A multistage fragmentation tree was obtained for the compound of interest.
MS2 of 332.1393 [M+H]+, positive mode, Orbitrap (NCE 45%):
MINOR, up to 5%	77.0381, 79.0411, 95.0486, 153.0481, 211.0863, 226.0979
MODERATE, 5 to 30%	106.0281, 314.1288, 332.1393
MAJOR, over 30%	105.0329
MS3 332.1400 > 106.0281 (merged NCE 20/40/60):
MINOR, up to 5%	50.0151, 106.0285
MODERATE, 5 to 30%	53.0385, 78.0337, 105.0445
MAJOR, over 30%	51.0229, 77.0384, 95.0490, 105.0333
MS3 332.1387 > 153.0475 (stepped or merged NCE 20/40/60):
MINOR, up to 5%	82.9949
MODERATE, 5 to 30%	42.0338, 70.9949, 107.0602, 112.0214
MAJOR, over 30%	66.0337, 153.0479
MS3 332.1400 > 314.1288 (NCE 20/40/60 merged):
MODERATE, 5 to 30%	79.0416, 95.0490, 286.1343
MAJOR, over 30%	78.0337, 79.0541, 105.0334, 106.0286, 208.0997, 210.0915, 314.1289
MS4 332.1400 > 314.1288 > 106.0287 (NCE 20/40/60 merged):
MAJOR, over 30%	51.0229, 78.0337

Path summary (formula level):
C20H18N3O2+ -(C14H14N2O)-> C6H4NO+
C20H18N3O2+ -(H2O)-> C20H16N3O+ -(C14H12N2)-> C6H4NO+
{"formula": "C20H17N3O2", "smiles": "Cc1cc(NC(=O)c2ccncc2)ccc1NC(=O)c1ccccc1", "name": "N-[4-(benzoylamino)-3-methylphenyl]isonicotinamide"}
